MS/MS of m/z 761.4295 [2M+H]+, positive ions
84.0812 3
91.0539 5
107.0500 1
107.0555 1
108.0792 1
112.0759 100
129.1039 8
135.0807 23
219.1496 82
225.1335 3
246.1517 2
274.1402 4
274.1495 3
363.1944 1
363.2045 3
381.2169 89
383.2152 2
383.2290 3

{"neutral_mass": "380.2100", "formula": "C23H28N2O3", "diagnostic_ions": "91.0539 = benzyl/tropylium, 84.0812 = tetrahydropyridinium (piperidine type)", "smiles": "c1ccccc1CNC(=O)C1CCN(C(=O)Cc2ccc(OCC)cc2)CC1", "instrument": "Bruker timsTOF Pro 2", "collision_energy": "60 eV", "ccs": "290.6"}
